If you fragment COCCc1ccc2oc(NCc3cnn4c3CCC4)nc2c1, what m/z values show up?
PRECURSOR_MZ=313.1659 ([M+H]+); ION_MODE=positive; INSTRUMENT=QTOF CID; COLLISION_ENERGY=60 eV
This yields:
(67.054, 21) (77.038, 65) (79.029, 58) (80.049, 23) (81.045, 30) (92.050, 34) (94.066, 75) (104.049, 23) (106.053, 54) (119.061, 46) (121.077, 999)
